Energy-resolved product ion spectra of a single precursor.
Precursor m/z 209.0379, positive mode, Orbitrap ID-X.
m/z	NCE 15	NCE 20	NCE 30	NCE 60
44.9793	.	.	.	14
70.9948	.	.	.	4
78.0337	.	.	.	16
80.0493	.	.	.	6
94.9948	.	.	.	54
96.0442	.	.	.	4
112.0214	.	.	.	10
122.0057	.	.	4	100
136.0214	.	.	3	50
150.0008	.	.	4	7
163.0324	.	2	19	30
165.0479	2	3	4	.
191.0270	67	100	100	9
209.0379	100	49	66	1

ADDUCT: [M+H]+
FRAGMENTS: 191.0270 C9H7N2OS+; 163.0324 C8H7N2S+; 78.0337 C5H4N+
FORMULA: C9H8N2O2S
SMILES: Cc1nc(-c2c[nH]c(C(=O)O)c2)cs1
